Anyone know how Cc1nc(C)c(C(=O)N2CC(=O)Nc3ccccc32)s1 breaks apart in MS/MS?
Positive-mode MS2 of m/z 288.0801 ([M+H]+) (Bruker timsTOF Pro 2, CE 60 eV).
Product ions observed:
Mass = 65.0387, 70.9953, 73.0109, 77.0385, 84.0444, 92.0499, 102.0341, 104.0501, 112.0220, 114.0371, 119.0605, 129.0451, 130.0663, 140.0170, 147.0556, 157.0764
norm. int. = 37, 661, 53, 54, 20, 245, 48, 29, 449, 108, 999, 87, 21, 120, 183, 33
